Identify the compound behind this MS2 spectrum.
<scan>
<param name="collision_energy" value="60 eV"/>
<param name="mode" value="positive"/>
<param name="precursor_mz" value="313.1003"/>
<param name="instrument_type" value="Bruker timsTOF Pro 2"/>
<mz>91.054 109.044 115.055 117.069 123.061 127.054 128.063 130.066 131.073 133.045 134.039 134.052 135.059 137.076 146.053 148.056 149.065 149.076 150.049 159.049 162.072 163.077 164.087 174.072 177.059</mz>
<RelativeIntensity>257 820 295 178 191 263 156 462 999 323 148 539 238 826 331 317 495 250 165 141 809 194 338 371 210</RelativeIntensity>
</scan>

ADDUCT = [M+H]+
NEUTRAL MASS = 312.0944
PRECURSOR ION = C14H18FN2O3S+
DIAGNOSTIC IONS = 109.044 = fluorobenzyl
FORMULA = C14H17FN2O3S
RDBE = 7
GROUPS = amide, sulfonamide, benzene ring, aryl fluoride
SMILES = C(=O)(N1CCc2cc(F)cc(C)c2C1)C1(S(N)(=O)=O)CC1
